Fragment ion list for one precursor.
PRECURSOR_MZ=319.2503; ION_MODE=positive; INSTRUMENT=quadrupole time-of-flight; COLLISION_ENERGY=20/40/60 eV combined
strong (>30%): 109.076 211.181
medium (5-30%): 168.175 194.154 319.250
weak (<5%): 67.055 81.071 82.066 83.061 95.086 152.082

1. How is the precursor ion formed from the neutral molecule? [M+H]+
2. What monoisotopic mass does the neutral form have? 318.2420
3. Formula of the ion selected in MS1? C18H31N4O+
4. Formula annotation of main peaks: 211.181 C12H23N2O+; 194.154 C12H20NO+; 168.175 C11H22N+; 109.076 C6H9N2+; 95.086 C7H11+
5. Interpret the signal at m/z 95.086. C7H11+
6. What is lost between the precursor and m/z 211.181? C6H8N2
7. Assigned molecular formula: C18H30N4O
8. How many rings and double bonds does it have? 6
9. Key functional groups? urea, pyrazole
10. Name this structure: N-[1-(1-methyl-1H-pyrazol-3-yl)ethyl]-9-azaspiro[5.6]dodecane-9-carboxamide
11. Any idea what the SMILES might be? CC(NC(=O)N1CCCC2(CCCCC2)CC1)c1ccn(C)n1
